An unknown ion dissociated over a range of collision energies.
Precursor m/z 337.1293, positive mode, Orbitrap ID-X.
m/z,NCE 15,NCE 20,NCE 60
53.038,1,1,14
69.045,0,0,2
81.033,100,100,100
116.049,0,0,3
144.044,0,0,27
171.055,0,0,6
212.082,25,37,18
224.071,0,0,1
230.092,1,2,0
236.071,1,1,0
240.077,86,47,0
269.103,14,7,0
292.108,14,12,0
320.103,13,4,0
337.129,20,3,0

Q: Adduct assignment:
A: [M+H]+
Q: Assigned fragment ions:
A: 320.103 C18H14N3O3+; 269.103 C14H13N4O2+; 240.077 C13H10N3O2+; 212.082 C12H10N3O+; 81.033 C5H5O+; 53.038 C4H5+
Q: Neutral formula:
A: C18H16N4O3
Q: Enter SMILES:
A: Cc1nnc(-c2cc3ccccc3n2CC(=O)NCc2ccco2)o1
